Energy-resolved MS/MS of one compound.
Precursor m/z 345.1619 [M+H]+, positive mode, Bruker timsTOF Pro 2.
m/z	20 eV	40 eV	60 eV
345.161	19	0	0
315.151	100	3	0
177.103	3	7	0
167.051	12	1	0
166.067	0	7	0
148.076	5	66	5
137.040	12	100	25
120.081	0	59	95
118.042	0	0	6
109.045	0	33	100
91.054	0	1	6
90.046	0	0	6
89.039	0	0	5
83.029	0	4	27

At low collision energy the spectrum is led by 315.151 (C18H20FN2O2+); at high energy, 109.045 (C7H6F+) takes over.
Molecular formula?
C19H21FN2O3
Structure, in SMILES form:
CNC(=O)c1ccc(CN(C)Cc2cc(F)cc3c2OCOC3)cc1
